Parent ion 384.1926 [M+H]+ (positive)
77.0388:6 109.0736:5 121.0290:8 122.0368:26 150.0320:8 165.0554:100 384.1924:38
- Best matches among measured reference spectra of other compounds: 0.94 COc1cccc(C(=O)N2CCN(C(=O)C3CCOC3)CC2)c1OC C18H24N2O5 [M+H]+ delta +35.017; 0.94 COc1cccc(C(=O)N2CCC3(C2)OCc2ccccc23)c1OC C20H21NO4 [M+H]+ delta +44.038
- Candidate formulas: C14H22F5N7 (-0.9 ppm), C21H25N3O4 (+2.1 ppm), C11H23F6N7O (-3.9 ppm), C21H26ClN5 (-6.1 ppm); 68 CHNOPSFCl formulas within 10 ppm
- What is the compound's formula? C21H25N3O4
- Which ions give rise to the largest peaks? 165.0554 C9H9O3+; 121.0290 C7H5O2+; 77.0388 C6H5+
- Diagnostic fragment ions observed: 77.0388 = phenyl
- Compound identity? 1-(2,3-dimethoxybenzoyl)-N-(4-methylpyridin-2-yl)piperidine-4-carboxamide
- Structure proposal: c1ccc(OC)c(OC)c1C(=O)N1CCC(C(=O)Nc2cc(C)ccn2)CC1
- MS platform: Bruker timsTOF Pro 2
- Which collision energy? 20/40/60 eV combined
- CCS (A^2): 186.7
